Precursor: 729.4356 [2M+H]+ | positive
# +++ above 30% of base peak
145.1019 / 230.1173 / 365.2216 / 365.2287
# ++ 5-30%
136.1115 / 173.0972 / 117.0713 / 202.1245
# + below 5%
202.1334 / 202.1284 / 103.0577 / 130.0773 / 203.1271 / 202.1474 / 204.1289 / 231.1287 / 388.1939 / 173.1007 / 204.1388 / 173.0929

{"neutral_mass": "364.2151", "formula": "C23H28N2O2", "precursor_ion": "C46H57N4O4+", "fragments": "202.1474 C13H18N2+; 202.1245 C13H16NO+; 173.0972 C12H13O+; 145.1019 C11H13+; 117.0713 C9H9+", "smiles": "Cc1cccc(C2(C(=O)NCC(=O)Nc3c(C)cc(C)cc3C)CCC2)c1", "instrument": "Bruker timsTOF Pro 2", "collision_energy": "20/40/60 eV combined", "ccs": "274.9"}
